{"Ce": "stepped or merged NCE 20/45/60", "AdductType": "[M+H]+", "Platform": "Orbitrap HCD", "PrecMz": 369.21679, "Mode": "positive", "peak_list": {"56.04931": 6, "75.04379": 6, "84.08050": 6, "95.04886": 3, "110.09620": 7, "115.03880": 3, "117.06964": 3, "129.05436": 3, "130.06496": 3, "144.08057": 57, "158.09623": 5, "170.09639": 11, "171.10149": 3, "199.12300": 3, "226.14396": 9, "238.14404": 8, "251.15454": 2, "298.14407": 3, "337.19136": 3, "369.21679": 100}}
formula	C22H28N2O3
smiles	CCC1CN2CCc3c([nH]c4ccccc34)C2CC1C(=COC)C(=O)OC
name	Hirsutine
reported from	Uncaria rhynchophylla, Uncaria callophylla, Mitragyna speciosa, Uncaria sinensis and others
